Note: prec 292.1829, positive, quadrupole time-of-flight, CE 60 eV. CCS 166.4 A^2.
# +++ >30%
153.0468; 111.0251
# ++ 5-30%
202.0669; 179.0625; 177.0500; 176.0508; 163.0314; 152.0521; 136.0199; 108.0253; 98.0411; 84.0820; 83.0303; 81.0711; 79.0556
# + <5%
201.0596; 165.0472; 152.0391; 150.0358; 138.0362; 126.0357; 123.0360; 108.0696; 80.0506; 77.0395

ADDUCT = [M+H]+
FORMULA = C16H22FN3O
FRAGMENTS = 153.0468 C7H6FN2O+; 136.0199 C7H3FNO+; 108.0253 C6H3FN+
SMILES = CC1(C)CC(Nc2nc3cc(F)ccc3o2)CC(C)(C)N1
